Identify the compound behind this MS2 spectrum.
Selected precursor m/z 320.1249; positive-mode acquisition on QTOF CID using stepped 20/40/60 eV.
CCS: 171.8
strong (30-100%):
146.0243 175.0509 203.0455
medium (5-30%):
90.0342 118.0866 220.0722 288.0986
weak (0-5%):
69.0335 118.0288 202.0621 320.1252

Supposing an [M+H]+ ion, M works out to 320.1249 - 1.0073 = 319.1176 Da.
Of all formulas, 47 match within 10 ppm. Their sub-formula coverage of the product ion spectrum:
C16H13N7O -1.7 ppm, 82%
C15H17N3O5 +2.5 ppm, 100%
C13H22FN3OS2 -3.8 ppm, 92%
C13H14FN7O2 -5.3 ppm, 100%
C14H18N5O2P -6.9 ppm, 97%
Equal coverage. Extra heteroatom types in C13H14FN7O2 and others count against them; C15H17N3O5 stands (+2.5 ppm, RDBE 9).
Fragment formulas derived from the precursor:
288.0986 C14H14N3O4+, loss of methanol (CH4O)
220.0722 C10H10N3O3+, loss of C5H8O2
203.0455 C10H7N2O3+, loss of C5H11NO2
175.0509 C9H7N2O2+, loss of C6H11NO3
146.0243 C8H4NO2+, loss of C7H14N2O3
118.0866 C5H12NO2+, loss of C10H6N2O3
Fragment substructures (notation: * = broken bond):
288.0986 *C(=O)CC(C)NC(=O)Cn1c(=O)[nH]c2ccccc2c1=O
220.0722 *NC(=O)Cn1c(=O)[nH]c2ccccc2c1=O
203.0455 *C(=O)Cn1c(=O)[nH]c2ccccc2c1=O
175.0509 *Cn1c(=O)[nH]c2ccccc2c1=O
Assigned: methyl 3-[2-(2,4-dioxo-1,2,3,4-tetrahydroquinazolin-3-yl)acetamido]butanoate / C15H17N3O5 / c1(=O)[nH]c2ccccc2c(=O)n1CC(=O)NC(C)CC(=O)OC
